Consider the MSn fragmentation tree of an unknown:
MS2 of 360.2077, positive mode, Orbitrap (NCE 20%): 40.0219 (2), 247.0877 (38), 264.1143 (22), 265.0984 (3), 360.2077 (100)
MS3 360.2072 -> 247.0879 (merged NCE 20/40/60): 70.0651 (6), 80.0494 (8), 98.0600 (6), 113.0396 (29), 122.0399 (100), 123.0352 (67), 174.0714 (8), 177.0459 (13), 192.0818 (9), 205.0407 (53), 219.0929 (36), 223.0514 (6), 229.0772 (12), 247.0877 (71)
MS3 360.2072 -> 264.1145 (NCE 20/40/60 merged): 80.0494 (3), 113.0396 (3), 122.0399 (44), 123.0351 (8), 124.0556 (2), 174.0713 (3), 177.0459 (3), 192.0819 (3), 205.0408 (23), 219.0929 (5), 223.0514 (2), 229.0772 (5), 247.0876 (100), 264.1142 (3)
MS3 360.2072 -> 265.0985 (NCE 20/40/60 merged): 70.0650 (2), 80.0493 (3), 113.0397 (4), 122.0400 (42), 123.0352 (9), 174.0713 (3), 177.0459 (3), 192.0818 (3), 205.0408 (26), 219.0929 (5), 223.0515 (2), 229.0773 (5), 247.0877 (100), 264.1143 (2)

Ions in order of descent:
C20H27FN3O2+ -(C7H15N)-> C13H12FN2O2+
C20H27FN3O2+ -(C7H12)-> C13H15FN3O2+
C20H27FN3O2+ -(C4H14FN)-> C16H13N2O2+
Which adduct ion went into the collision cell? [M+H]+. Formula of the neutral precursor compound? C20H26FN3O2. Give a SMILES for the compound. C1CCC(NC(=O)c2nn(-c3ccc(F)cc3)cc2OCCC)C(C)C1.
